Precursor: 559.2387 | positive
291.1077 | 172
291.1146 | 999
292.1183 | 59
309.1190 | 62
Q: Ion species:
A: [2M+Na]+
Q: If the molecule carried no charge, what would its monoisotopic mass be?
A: 268.1245
Q: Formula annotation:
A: C13H20N2O2S
Q: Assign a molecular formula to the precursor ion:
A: C26H40N4NaO4S2+
Q: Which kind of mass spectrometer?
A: Bruker timsTOF Pro 2
Q: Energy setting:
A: 60 eV
Q: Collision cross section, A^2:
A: 253.7
